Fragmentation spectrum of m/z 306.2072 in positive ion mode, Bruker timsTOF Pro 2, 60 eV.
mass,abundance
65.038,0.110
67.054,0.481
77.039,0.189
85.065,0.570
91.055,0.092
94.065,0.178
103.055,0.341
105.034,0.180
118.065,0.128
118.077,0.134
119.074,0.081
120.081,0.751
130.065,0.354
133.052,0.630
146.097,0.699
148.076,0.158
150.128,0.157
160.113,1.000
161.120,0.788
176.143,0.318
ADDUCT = [M+H]+
FORMULA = C18H27NO3
GROUPS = amide, benzene ring
SMILES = c1cc(C(C)(C)C)ccc1NC(=O)C(C)OCC1CCCO1
